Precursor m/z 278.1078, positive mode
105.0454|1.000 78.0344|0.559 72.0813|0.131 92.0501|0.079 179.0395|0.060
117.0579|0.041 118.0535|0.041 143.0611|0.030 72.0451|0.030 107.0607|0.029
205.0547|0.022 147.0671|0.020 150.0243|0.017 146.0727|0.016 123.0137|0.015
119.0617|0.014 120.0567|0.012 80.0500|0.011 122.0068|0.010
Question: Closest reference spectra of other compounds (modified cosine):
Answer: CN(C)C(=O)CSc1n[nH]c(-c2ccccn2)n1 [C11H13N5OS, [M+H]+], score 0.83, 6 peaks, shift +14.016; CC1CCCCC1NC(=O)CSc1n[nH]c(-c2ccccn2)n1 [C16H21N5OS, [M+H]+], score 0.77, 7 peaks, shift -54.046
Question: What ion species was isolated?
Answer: [M+H]+
Question: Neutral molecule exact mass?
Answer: 277.0997
Question: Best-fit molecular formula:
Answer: C12H15N5OS
Question: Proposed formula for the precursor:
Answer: C12H16N5OS+
Question: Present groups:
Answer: amide, thioether, pyridine
Question: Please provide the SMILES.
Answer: CC(Sc1n[nH]c(-c2ccccn2)n1)C(=O)N(C)C
Question: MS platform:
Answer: Bruker timsTOF Pro 2
Question: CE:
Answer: 60 eV
